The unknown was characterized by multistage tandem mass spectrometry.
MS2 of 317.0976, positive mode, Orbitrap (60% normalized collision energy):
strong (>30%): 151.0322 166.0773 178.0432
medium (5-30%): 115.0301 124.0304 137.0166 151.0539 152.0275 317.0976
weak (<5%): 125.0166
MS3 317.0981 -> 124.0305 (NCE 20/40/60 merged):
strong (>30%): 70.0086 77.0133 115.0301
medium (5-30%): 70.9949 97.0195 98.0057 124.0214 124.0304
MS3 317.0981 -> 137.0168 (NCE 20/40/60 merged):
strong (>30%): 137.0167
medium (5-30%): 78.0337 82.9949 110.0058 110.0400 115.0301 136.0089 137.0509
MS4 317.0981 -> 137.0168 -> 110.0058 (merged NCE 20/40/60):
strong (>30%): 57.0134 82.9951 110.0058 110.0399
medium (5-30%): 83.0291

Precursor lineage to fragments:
C14H14FN6S+ -(C9H11N3S)-> C5H3FN3+
C14H14FN6S+ -(C8H9FN4)-> C6H5N2S+ -(CHN)-> C5H4NS+
Adduct	[M+H]+
Formula	C14H13FN6S
Smiles	Fc1cnc(N2CCN(c3nc4cnccc4s3)CC2)nc1
